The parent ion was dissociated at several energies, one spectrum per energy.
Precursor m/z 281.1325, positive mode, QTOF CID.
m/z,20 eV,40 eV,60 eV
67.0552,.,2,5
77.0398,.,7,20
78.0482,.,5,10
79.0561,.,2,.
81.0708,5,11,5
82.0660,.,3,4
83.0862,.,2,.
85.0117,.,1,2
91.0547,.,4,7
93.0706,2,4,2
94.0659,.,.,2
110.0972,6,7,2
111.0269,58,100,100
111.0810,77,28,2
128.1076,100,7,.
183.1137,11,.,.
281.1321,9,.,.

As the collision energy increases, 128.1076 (C7H14NO+) gives way to 111.0269 (C6H7S+) as the dominant ion.
ADDUCT: [M+H]+
FRAGMENTS: 183.1137 C9H15N2O2+; 128.1076 C7H14NO+; 111.0810 C7H11O+; 111.0269 C6H7S+; 81.0708 C6H9+; 77.0398 C6H5+
FORMULA: C14H20N2O2S
SMILES: Cc1csc(CNC(=O)NC2CC23CCOCC3)c1
